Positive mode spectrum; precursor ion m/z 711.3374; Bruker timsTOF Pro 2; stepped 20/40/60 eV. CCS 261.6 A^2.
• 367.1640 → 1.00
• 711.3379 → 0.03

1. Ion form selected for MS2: [2M+Na]+
2. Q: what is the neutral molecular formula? C19H24N2O4
3. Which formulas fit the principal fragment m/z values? 367.1640 C19H24N2NaO4+
4. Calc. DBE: 9
